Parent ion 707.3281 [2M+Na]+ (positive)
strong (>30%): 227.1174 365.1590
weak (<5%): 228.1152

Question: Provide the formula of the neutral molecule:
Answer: C18H22N4O3
Question: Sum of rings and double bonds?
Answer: 10
Question: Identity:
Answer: N1-(4,5-dimethyl-1,3-oxazol-2-yl)-N3-phenylpiperidine-1,3-dicarboxamide
Question: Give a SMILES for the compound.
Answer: Cc1oc(NC(=O)N2CCCC(C(=O)Nc3ccccc3)C2)nc1C
Question: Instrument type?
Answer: Bruker timsTOF Pro 2
Question: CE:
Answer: 20/40/60 eV combined
Question: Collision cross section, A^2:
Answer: 270.4
